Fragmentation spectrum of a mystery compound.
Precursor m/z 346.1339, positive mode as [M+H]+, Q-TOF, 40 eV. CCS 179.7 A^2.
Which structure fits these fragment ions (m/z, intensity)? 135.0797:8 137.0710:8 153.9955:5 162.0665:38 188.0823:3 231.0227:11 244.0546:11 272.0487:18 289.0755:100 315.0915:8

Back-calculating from [M+H]+, 346.1339 - 1.0073 yields a neutral mass of 345.1266 Da.
Mass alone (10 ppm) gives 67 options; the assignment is C16H19N5O2S, error +2.0 ppm, RDBE 10.
The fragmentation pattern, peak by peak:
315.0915 C15H15N4O2S+, loss of methylamine (CH5N)
289.0755 C13H13N4O2S+, loss of C3H7N
272.0487 C13H10N3O2S+, loss of C3H10N2
244.0546 C12H10N3OS+, loss of C4H10N2O
231.0227 C11H7N2O2S+, loss of C5H13N3
188.0823 C10H10N3O+, loss of C6H10N2OS
162.0665 C8H8N3O+, loss of C8H12N2OS
153.9955 C6H4NO2S+, loss of C10H16N4
Fragmentation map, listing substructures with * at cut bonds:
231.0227 *C(=O)c1csc(C(=O)Nc2ccc(*)nc2)c1
153.9955 *C(=O)c1cc(C(N)=O)cs1
Top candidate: N2-[6-(4-methylpiperazin-1-yl)pyridin-3-yl]thiophene-2,4-dicarboxamide, C16H19N5O2S, SMILES CN1CCN(c2ccc(NC(=O)c3cc(C(N)=O)cs3)cn2)CC1
